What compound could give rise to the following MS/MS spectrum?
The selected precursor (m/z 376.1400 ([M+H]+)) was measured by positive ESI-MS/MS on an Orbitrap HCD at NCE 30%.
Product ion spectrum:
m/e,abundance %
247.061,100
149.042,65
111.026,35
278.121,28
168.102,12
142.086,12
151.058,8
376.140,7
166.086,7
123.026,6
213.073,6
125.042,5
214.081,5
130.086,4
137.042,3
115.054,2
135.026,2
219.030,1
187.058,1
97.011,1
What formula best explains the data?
C20H25NO2S2
Annotation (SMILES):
C(C=C(c1sccc1C)c1sccc1C)CN1CCCC(C(=O)O)C1
Compound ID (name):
tiagabine
